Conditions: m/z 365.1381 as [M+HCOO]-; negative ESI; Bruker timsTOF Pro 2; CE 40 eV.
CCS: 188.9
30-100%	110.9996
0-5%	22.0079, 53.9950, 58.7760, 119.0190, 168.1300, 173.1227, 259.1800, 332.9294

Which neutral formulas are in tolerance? C16H21ClN4O (-1.5 ppm), C17H16N6O (+4.2 ppm), C9H17F5N6O (+4.7 ppm), C13H22ClFN4O2 (-5.1 ppm), C9H23F2N4O4P (-8.1 ppm); 44 CHNOPSFCl formulas within 10 ppm
Elemental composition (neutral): C16H21ClN4O
Fragment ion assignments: 110.9996 C6H4Cl-
Assign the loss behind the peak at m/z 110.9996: C11H18N4O3
Candidate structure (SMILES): Cc1nn(C)c(C)c1CNC(=O)NC(C)c1ccc(Cl)cc1
